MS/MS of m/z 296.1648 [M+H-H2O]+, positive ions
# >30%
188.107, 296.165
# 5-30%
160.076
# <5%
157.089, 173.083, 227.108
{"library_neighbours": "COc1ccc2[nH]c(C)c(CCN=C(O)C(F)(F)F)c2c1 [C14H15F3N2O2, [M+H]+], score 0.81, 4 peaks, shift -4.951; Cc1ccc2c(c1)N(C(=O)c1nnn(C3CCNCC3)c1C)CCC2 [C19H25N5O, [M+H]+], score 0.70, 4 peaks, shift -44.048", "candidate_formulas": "C19H23NO3 (+0.9 ppm), C17H25F2NS (+1.6 ppm), C9H21F2N7O3 (+2.2 ppm), C9H24FN7O2S (-4.9 ppm); 14 CHNOPSFCl formulas within 5 ppm", "formula": "C19H23NO3", "fragments": "188.107 C12H14NO+; 160.076 C10H10NO+; 157.089 C11H11N+", "smiles": "COc1ccc(C(O)(c2ccc(OC)cc2)C2CCCN2)cc1", "instrument": "Orbitrap ID-X", "collision_energy": "NCE 30%"}
